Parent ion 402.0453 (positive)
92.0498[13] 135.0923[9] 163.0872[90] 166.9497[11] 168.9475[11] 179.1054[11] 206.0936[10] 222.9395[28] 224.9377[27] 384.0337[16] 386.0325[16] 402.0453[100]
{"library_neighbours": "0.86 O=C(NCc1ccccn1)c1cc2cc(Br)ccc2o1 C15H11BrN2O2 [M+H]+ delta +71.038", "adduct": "[M+H]+", "formula": "C18H16BrN3O3", "precursor_ion": "C18H17BrN3O3+", "fragments": "384.0337 C18H15BrN3O2+, 222.9395 C9H4BrO2+, 206.0936 C10H12N3O2+, 166.9497 C7H4Br+, 163.0872 C9H11N2O+, 135.0923 C8H11N2+", "smiles": "O=C(Nc1ccc(N2CCOCC2)cn1)c1cc2cccc(Br)c2o1", "instrument": "Bruker timsTOF Pro 2", "collision_energy": "stepped 20/40/60 eV", "ccs": "190.4"}
